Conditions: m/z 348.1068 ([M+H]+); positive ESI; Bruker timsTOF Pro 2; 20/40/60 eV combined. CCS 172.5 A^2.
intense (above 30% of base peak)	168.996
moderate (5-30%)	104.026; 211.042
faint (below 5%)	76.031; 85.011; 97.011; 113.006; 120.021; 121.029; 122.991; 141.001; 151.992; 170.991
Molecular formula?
C18H18FNO3S
Connectivity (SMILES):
CC(C)S(=O)(=O)c1ccccc1C(=O)N1CCc2ccc(F)cc21
